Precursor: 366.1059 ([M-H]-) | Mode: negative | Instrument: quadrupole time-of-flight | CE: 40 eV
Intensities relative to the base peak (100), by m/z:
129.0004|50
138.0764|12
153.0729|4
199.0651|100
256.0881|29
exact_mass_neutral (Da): 367.1137. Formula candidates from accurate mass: C25H18ClN (+1.1 ppm), C15H21N5O2S2 (-1.3 ppm), C8H18F4N7O3P (-3.6 ppm), C15H21F3NO4P (-7.8 ppm), C11H18F5N3O5 (-9.5 ppm); 105 CHNOPSFCl formulas within 10 ppm. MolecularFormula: C15H21N5O2S2. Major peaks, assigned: 256.0881 C9H14N5O2S-; 199.0651 C7H11N4OS-. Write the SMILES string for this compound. Cn1c(SCC(=O)NCCc2cccs2)nnc1N1CCOCC1.
